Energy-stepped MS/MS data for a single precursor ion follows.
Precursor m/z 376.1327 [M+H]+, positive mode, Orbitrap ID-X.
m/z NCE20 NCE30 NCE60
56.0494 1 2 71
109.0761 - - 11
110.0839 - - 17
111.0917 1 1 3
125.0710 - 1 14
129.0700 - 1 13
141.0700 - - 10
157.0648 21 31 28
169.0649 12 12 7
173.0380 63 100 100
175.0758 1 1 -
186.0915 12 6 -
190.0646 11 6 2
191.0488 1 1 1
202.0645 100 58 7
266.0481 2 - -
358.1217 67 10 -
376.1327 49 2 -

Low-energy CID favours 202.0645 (C7H12N3O2S+), whereas high-energy CID favours 173.0380 (C6H9N2O2S+).
Elemental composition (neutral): C18H21N3O4S
Structure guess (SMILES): N1(S(=O)(=O)c2c(C)nn(C)c2C)CCC2(CC1)OC(=O)c1ccccc12
